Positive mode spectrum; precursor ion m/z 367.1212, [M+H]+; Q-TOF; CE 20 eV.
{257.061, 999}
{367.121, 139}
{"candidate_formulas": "C11H14N10O5 (-2.6 ppm), C16H20Cl2N6 (+3.5 ppm), C11H25ClF2N4OS2 (+3.5 ppm), C10H25Cl2FN6OS (-8.9 ppm); 124 CHNOPSFCl formulas within 10 ppm", "formula": "C16H20Cl2N6", "fragments": "257.061 C12H15Cl2N2+", "smiles": "Clc1ccc(N2CCCN(Cc3nnnn3C3CC3)CC2)cc1Cl", "name": "1-[(1-cyclopropyl-1H-1,2,3,4-tetrazol-5-yl)methyl]-4-(3,4-dichlorophenyl)-1,4-diazepane"}
